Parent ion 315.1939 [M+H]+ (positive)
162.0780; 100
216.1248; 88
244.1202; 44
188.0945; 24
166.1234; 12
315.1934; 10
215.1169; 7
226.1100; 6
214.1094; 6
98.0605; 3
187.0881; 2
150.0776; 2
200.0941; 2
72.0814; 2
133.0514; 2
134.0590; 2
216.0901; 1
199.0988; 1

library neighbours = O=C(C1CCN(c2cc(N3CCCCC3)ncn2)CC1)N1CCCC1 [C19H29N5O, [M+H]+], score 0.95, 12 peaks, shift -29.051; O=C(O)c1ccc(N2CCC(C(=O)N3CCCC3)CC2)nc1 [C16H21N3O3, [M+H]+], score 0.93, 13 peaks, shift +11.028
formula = C16H22N6O
fragments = 244.1202 C12H14N5O+; 226.1100 C12H12N5+; 216.1248 C11H14N5+; 214.1094 C11H12N5+; 188.0945 C9H10N5+; 166.1234 C10H16NO+; 162.0780 C7H8N5+
rdbe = 9
smiles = Cn1ncc2c(N3CCC(C(=O)N4CCCC4)CC3)ncnc21
name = 1-{1-methyl-1H-pyrazolo[3,4-d]pyrimidin-4-yl}-4-(pyrrolidine-1-carbonyl)piperidine
instrument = Bruker timsTOF Pro 2
collision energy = 40 eV
ccs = 173.9
